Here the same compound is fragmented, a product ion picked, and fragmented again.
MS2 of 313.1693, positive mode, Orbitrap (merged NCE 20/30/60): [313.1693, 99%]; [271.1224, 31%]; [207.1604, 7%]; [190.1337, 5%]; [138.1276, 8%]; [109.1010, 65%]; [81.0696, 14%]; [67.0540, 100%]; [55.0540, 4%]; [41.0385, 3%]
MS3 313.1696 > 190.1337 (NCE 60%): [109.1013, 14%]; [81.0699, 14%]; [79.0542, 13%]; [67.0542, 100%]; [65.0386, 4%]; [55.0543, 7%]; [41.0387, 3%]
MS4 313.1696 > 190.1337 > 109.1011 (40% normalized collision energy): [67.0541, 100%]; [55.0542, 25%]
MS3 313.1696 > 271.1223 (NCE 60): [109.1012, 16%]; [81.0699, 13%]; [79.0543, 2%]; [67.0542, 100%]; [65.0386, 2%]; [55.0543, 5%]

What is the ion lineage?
C14H25N4O2S+ -(C3H6)-> C11H19N4O2S+
1. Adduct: [M+H]+
2. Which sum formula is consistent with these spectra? C14H24N4O2S
3. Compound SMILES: CC(C)n1ncnc1CNS(=O)(=O)CC12CCC(CC1)C2
